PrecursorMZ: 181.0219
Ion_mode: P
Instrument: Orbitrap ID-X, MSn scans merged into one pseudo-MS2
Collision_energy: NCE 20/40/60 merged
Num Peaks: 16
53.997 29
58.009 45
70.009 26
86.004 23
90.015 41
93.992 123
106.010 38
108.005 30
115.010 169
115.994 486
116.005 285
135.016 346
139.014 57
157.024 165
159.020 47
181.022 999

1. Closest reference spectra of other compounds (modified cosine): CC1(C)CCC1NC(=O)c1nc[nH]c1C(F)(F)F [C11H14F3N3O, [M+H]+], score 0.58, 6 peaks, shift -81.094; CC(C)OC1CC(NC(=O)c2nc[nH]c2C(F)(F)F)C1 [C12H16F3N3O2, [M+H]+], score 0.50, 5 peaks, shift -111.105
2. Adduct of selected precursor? [M+H]+
3. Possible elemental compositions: C5H3F3N2O2 (-0.2 ppm), C10H6ClF (+2.3 ppm), C6H7F2O2P (-3.0 ppm); 4 CHNOPSFCl formulas within 5 ppm
4. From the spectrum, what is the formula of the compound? C5H3F3N2O2
5. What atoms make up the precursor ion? C5H4F3N2O2+
6. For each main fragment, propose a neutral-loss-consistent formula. 135.016 C4H2F3N2+, 115.010 C4HF2N2+, 93.992 C4NO2+
7. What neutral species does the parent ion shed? CH2O2 (formic acid (or H2O + CO)) to 135.016
8. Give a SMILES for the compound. O=C(O)c1nc[nH]c1C(F)(F)F
